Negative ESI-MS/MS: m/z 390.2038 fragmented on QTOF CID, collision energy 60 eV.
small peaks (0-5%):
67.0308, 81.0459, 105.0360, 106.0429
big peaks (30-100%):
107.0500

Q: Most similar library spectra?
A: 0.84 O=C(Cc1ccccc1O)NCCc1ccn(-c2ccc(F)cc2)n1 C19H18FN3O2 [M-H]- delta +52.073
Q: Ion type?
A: [M+HCOO]-
Q: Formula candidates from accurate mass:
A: C19H27N3O3 (+1.0 ppm), C15H31F3NO2P (+3.3 ppm), C13H29F2N3O5 (-5.6 ppm), C19H30ClF2N (+6.1 ppm); 26 CHNOPSFCl formulas within 10 ppm
Q: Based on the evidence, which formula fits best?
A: C19H27N3O3
Q: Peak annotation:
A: 107.0500 C7H7O-
Q: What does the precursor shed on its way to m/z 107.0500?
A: C13H21N3O4
Q: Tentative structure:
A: Cc1ccc(OCC(C)NC(=O)NC(C)Cc2c(C)noc2C)cc1
